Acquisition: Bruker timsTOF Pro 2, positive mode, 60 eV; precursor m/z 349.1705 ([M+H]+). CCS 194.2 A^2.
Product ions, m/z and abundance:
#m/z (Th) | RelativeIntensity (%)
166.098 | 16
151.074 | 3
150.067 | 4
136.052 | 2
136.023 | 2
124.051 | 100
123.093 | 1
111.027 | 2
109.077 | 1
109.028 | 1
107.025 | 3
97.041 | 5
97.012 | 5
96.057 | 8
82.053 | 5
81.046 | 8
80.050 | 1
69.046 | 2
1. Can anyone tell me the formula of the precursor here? C17H25N4O2S+
2. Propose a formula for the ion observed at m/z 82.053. C4H6N2+
3. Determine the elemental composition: C17H24N4O2S
4. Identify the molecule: 2-methyl-N-[1-methyl-3-(propan-2-yl)-1H-pyrazol-4-yl]-6-(thiophen-3-yl)morpholine-4-carboxamide
5. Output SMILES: CC1CN(C(=O)Nc2cn(C)nc2C(C)C)CC(c2ccsc2)O1
